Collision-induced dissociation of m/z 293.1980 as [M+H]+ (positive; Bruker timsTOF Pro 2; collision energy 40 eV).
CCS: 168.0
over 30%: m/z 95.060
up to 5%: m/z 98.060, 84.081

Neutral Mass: 292.1899
Candidate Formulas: C15H24N4O2 (+2.7 ppm), C14H28O6 (+7.3 ppm), C8H21FN10O (+8.0 ppm), C12H28N4O2S (-8.8 ppm), C10H22F2N8 (-9.7 ppm); 11 CHNOPSFCl formulas within 10 ppm
Formula: C15H24N4O2
Rdbe: 6
Name: 4-{[(2S,4S)-4-methoxy-2-(pyrrolidine-1-carbonyl)pyrrolidin-1-yl]methyl}-1-methyl-1H-pyrazole
Smiles: COC1CC(C(=O)N2CCCC2)N(Cc2cnn(C)c2)C1
